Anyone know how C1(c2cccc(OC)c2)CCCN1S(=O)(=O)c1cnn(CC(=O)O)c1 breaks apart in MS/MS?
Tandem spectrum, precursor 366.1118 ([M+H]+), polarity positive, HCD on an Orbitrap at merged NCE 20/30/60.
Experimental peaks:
[58.028, 0.048]  [91.054, 0.192](C7H7+)  [105.070, 0.048](C8H9+)  [107.049, 0.057](C7H7O+)  [121.064, 0.105](C8H9O+)  [129.070, 0.046](C10H9+)  [131.049, 0.049](C9H7O+)  [146.072, 0.153]  [161.096, 1.000](C11H13O+)  [188.997, 0.188](C5H5N2O4S+)  [218.023, 0.071](C6H8N3O4S+)  [258.054, 0.092](C9H12N3O4S+)
